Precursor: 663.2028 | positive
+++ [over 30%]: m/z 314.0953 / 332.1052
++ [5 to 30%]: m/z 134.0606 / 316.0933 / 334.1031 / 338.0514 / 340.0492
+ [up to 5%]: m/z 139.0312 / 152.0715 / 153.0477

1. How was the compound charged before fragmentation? [2M+H]+
2. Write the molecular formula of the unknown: C18H18ClNO3
3. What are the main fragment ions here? 332.1052 C18H19ClNO3+, 153.0477 C9H10Cl+, 152.0715 C8H10NO2+, 134.0606 C8H8NO+
4. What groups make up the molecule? carboxylic acid; amide; benzene ring; aryl chloride
5. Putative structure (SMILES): Cc1ccc(CCC(=O)Nc2cc(C(=O)O)ccc2C)cc1Cl
6. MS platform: Bruker timsTOF Pro 2
7. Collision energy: 40 eV
8. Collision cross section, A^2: 240.8
